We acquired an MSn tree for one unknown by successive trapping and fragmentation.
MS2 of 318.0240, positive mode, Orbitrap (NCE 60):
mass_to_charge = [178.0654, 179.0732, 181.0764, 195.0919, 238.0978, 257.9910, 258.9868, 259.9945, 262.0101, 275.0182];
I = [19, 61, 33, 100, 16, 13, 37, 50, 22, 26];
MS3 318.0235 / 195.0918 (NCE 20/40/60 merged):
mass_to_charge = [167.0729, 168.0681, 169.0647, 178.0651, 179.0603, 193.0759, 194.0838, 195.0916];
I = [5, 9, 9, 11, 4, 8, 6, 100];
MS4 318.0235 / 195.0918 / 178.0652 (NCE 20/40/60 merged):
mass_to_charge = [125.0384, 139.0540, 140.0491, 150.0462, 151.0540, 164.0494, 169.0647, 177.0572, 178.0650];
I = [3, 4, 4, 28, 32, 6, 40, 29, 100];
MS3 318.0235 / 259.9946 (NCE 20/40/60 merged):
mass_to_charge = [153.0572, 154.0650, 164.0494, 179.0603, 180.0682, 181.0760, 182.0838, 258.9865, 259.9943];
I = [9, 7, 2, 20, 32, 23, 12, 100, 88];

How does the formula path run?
C14H13BrN3O+, minus CH2BrNO gives C13H11N2+, minus H3N gives C13H8N+
C14H13BrN3O+, minus C2H4NO gives C12H9BrN2+
Adduct: [M+H]+
Formula: C14H12BrN3O
Smiles: Nc1ncc(Br)cc1-c1ccc2c(c1)CCNC2=O
